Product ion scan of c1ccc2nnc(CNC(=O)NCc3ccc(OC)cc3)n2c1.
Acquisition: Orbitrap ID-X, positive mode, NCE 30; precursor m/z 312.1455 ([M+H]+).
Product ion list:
(120.0552, 6%)(C6H6N3+) (121.0644, 100%)(C8H9O+) (132.0552, 56%)(C7H6N3+) (149.0818, 15%)(C7H9N4+)
(175.0612, 81%)(C8H7N4O+) (312.1455, 15%)(C16H18N5O2+)
